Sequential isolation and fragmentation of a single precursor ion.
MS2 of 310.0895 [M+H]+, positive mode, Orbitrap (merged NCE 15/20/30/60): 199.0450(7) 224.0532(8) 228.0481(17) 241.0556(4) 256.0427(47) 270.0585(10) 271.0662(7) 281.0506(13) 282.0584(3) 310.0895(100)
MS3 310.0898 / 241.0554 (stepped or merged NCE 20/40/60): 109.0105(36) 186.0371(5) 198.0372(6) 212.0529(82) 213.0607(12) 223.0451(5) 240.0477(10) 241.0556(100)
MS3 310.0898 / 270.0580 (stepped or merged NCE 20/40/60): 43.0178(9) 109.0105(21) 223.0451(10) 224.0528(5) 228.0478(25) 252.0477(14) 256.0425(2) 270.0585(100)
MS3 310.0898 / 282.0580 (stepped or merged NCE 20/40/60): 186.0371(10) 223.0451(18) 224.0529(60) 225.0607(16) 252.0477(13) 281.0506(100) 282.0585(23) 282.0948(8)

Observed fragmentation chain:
C18H16NO2S+, minus C4H5O gives C14H11NOS+
C18H16NO2S+, minus C3H4 gives C15H12NO2S+
C18H16NO2S+, minus C2H4 gives C16H12NO2S+
{"formula": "C18H15NO2S", "smiles": "C#CCOc1ccc(-c2nc3ccccc3s2)cc1OCC"}
